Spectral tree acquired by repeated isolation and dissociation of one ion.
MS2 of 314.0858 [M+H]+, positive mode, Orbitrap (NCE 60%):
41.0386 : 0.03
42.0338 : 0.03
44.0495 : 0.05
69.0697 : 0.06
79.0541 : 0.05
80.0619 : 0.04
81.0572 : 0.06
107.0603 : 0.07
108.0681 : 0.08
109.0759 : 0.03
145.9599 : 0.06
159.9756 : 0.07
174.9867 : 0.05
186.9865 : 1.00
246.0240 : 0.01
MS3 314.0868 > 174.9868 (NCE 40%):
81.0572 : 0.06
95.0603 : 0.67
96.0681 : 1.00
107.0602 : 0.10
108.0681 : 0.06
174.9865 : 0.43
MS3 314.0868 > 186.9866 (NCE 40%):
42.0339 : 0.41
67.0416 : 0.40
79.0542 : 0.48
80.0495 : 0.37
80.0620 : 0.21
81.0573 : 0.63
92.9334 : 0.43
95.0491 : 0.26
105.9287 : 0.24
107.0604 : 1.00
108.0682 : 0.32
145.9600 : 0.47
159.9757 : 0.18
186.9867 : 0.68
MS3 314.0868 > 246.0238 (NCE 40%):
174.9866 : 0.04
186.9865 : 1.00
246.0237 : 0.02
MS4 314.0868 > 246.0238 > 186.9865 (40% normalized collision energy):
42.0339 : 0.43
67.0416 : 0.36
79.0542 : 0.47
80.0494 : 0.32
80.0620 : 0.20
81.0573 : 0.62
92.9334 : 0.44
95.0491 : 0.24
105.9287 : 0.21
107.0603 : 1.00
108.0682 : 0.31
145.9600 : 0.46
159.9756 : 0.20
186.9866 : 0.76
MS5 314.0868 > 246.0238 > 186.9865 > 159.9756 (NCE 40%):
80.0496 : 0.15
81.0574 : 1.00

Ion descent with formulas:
C13H21BrN3O+ -(C8H13NO)-> C5H8BrN2+
C13H21BrN3O+ -(C7H13NO)-> C6H8BrN2+
C13H21BrN3O+ -(C5H8)-> C8H13BrN3O+ -(C2H5NO)-> C6H8BrN2+ -(CHN)-> C5H7BrN+
Formula	C13H20BrN3O
Smiles	C1CCCC1N(C)C(=O)Cn1nc(C)c(Br)c1C
